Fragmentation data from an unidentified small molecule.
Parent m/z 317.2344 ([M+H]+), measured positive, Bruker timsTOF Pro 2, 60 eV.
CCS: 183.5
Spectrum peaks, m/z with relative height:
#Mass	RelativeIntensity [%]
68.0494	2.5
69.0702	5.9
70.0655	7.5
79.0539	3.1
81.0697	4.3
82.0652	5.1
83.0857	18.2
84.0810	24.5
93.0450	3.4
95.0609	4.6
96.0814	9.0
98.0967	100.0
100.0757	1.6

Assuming [M+H]+, subtracting the adduct gives 317.2344 - 1.0073 = 316.2271 Da for the neutral.
Got 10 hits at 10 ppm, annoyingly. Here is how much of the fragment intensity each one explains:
C15H29FN4O2 -1.0 ppm, 98%
C18H28N4O +2.6 ppm, 100%
C16H33N2O2P -2.7 ppm, 98%
C11H25FN10 +7.4 ppm, 100%
C15H32N4OS -8.1 ppm, 98%
Coverage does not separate C18H28N4O from C11H25FN10; the formula is C18H28N4O (+2.6 ppm, RDBE 7).
So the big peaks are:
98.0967 C6H12N+, loss of C12H17N3O
96.0814 C6H10N+, loss of C12H19N3O
95.0609 C5H7N2+, loss of C13H22N2O
84.0810 C5H10N+, loss of C13H19N3O
83.0857 C6H11+, loss of C12H18N4O
82.0652 C5H8N+, loss of C13H21N3O
81.0697 C6H9+, loss of C12H20N4O
70.0655 C4H8N+, loss of C14H21N3O
69.0702 C5H9+, loss of C13H20N4O
The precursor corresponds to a C18H28N4O species with structure O=C(CC1CCCC1)N(Cc1cncnc1)C1CCCNCC1.
